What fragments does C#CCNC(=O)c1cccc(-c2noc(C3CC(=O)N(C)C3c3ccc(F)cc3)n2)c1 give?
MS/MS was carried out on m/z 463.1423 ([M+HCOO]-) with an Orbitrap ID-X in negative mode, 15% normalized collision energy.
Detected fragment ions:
44.998 34
360.115 8
417.137 100
